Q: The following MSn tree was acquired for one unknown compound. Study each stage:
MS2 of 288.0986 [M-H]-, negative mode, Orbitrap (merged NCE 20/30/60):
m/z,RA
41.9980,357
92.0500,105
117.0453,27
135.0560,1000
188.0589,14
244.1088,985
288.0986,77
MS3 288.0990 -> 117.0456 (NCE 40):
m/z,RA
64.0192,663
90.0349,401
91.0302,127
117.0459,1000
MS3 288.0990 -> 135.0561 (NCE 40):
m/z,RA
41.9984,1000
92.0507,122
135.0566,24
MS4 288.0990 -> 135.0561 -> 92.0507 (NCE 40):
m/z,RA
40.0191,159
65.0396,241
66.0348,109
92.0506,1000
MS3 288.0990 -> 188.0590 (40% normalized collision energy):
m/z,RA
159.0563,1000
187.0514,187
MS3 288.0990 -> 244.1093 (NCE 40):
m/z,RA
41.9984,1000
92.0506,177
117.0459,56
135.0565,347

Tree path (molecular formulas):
C14H14N3O4- -(C7H9NO4)-> C7H5N2-
C14H14N3O4- -(C7H7NO3)-> C7H7N2O- -(CHNO)-> C6H6N-
C14H14N3O4- -(CO2)-> C13H14N3O2-
- Predicted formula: C14H15N3O4
- SMILES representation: Cc1nc(C(=O)NCc2c(C)noc2C)ccc1C(=O)O
